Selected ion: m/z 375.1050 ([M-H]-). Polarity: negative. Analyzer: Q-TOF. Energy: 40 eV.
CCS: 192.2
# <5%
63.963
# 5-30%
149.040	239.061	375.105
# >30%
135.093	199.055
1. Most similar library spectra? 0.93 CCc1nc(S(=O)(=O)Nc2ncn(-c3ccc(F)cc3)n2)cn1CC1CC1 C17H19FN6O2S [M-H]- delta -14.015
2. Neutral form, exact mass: 376.1118
3. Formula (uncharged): C16H17FN6O2S
4. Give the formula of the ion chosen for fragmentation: C16H16FN6O2S-
5. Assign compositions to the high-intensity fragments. 135.093 C8H11N2-
6. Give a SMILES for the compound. CC1CCCc2nc(S(=O)(=O)Nc3ncn(-c4ccc(F)cc4)n3)cn21
